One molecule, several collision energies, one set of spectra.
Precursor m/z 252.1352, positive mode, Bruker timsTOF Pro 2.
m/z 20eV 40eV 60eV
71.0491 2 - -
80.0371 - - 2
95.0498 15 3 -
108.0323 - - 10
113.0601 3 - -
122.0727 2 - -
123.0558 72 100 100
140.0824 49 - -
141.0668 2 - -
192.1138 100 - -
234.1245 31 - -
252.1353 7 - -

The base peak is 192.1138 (C10H14N3O+) when the collision energy is low and 123.0558 (C6H7N2O+) when it is high.
Q: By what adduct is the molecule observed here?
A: [M+H]+
Q: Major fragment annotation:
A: 234.1245 C12H16N3O2+; 192.1138 C10H14N3O+; 140.0824 C6H10N3O+; 123.0558 C6H7N2O+; 95.0498 C6H7O+
Q: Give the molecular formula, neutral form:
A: C12H17N3O3
Q: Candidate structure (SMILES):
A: C1CC(CC(=O)O)(NC(=O)c2cc(CC)[nH]n2)C1
